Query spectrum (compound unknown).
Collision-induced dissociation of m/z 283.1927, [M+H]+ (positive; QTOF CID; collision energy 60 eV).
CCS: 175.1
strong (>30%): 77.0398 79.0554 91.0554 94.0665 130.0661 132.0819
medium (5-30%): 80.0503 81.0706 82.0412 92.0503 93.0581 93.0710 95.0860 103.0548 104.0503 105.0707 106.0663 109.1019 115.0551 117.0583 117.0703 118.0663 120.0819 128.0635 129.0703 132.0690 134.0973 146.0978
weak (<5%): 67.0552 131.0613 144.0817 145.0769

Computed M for [M+H]+: 283.1927 - 1.0073 = 282.1854
Even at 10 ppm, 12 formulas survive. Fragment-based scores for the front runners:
C14H23FN4O -0.6 ppm, 88%
C16H27ClN2 -3.0 ppm, 64%
C17H22N4 +3.5 ppm, 100%
C7H20F2N10 +4.9 ppm, 48%
C14H26N4S -8.5 ppm, 87%
Best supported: C17H22N4, mass error +3.5 ppm, RDBE 9.
Product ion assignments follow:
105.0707 C8H9+, loss of C9H14N4
94.0665 C6H8N+, loss of C11H15N3
93.0581 C6H7N+, loss of C11H16N3
91.0554 C7H7+, loss of C10H16N4
81.0706 C6H9+, loss of C11H14N4
79.0554 C6H7+, loss of C11H16N4
77.0398 C6H5+, loss of C11H18N4; phenyl
Substructures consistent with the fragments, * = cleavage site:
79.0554 *c1ccccc1
77.0398 *c1ccccc1
The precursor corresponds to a C17H22N4 species with structure c1(CNC2CCC3(CC2)CC3)cn(-c2ccccc2)nn1.
